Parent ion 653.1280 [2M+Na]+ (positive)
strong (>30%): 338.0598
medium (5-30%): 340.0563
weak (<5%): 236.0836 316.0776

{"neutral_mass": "315.0696", "formula": "C14H18ClNO3S", "groups": "amide; sulfone; benzene ring; pyrrolidine; aryl chloride", "smiles": "CS(=O)(=O)CC1CCCN1C(=O)Cc1ccc(Cl)cc1", "instrument": "Bruker timsTOF Pro 2", "collision_energy": "stepped 20/40/60 eV", "ccs": "232.6"}
